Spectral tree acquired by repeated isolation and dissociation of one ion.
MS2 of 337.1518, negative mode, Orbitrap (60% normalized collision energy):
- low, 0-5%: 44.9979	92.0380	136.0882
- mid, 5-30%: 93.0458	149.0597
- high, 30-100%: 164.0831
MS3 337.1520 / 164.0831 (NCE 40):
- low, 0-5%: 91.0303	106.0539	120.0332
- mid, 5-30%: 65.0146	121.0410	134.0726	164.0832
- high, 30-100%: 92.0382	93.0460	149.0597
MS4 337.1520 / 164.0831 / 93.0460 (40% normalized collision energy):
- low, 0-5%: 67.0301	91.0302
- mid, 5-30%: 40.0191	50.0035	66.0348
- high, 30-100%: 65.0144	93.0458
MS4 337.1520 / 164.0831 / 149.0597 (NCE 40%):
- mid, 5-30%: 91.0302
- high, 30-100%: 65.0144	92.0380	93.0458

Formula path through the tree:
C15H21N4O5-, minus C7H11NO4 gives C8H10N3O-, minus C3H5NO gives C5H5N2-
C15H21N4O5-, minus C7H11NO4 gives C8H10N3O-, minus CH3 gives C7H7N3O-
Adduct	[M+HCOO]-
Formula	C14H20N4O3
Smiles	CN(C)C(=O)c1cc(NC(=O)NC2(C)CCOC2)ccn1
Name	N,N-dimethyl-4-{[(3-methyloxolan-3-yl)carbamoyl]amino}pyridine-2-carboxamide
